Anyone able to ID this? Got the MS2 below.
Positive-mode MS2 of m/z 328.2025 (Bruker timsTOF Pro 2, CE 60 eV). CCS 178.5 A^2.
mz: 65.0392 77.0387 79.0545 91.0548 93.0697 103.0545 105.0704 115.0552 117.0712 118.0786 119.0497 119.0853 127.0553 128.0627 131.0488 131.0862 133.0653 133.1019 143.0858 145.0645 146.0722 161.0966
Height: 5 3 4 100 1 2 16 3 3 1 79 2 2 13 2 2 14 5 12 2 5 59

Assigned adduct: [M+H]+. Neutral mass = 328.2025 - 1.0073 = 327.1952 Da.
Of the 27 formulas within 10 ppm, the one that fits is C19H25N3O2 (+1.7 ppm, RDBE 9).
Main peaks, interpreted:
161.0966 C11H13O+, loss of C8H13N3O
143.0858 C11H11+, loss of C8H15N3O2
133.0653 C9H9O+, loss of C10H17N3O
128.0627 C10H8+, loss of C9H18N3O2
119.0497 C8H7O+, loss of C11H19N3O
105.0704 C8H9+, loss of C11H17N3O2
91.0548 C7H7+, loss of C12H19N3O2; benzyl/tropylium
Assign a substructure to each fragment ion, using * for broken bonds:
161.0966 *Cc1ccc2c(c1)CC(C)(C)O2
This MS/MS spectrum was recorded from Cn1ccnc1C1OCCC1NCc1ccc2c(c1)CC(C)(C)O2, which has the formula C19H25N3O2.
